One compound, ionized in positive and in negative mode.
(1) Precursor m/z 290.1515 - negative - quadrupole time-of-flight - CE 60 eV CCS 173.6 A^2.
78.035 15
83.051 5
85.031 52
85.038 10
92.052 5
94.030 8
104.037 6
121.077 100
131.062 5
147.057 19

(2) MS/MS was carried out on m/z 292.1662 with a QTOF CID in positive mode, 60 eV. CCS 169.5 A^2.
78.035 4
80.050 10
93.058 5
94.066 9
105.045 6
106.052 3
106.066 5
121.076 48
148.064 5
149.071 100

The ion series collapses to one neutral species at 291.1588 from 290.1515 as [M-H]-, 291.1589 from 292.1662 as [M+H]+.
Formula	C15H21N3O3
Fragments	from the [M-H]- precursor, 147.057 C8H7N2O-; 121.077 C7H9N2-; 94.030 C5H4NO-; 85.031 C4H5O2-; 78.035 C5H4N-
Smiles	Cc1ccc(NC(=O)N2CCOC3(CCOC3)C2)c(C)n1
Name	N-(2,6-dimethylpyridin-3-yl)-2,6-dioxa-9-azaspiro[4.5]decane-9-carboxamide
